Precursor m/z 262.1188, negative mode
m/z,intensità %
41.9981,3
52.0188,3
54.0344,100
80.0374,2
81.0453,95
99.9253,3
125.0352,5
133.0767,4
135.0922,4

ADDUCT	[M-H]-
CANDIDATE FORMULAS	C8H18ClN7O (-0.2 ppm), C7H18N7O2P (+0.4 ppm), C8H17F4N3O2 (+1.5 ppm), C13H20ClF2N (+3.2 ppm), C13H17N3O3 (-3.5 ppm); 6 CHNOPSFCl formulas within 5 ppm
FORMULA	C13H17N3O3
FRAGMENTS	133.0767 C8H9N2-, 81.0453 C4H5N2-, 54.0344 C3H4N-
GROUPS	carboxylic acid; lactam; pyrazole
SMILES	Cn1nccc1C1C(C(=O)O)CCC(=O)N1C1CC1
NAME	1-cyclopropyl-2-(1-methyl-1H-pyrazol-5-yl)-6-oxopiperidine-3-carboxylic acid
INSTRUMENT	Orbitrap ID-X
COLLISION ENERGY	NCE 60%
